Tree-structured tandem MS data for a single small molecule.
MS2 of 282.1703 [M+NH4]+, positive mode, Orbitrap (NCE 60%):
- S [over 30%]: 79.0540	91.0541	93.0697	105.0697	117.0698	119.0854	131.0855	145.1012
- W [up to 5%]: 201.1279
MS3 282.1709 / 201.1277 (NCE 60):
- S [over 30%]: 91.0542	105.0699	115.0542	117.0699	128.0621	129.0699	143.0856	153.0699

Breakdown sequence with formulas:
C15H24NO4+, minus CH7NO3 gives C14H17O+
{"formula": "C15H20O4", "np_class": "Terpenoids / Sesquiterpenoids", "name": "(4R)-3-methylidene-4-[(E)-3-methyl-4-(4-methyl-5-oxooxolan-2-yl)but-2-enyl]oxolan-2-one", "smiles": "C=C1C(=O)OCC1CC=C(C)CC1CC(C)C(=O)O1", "main_family": "Asteraceae"}
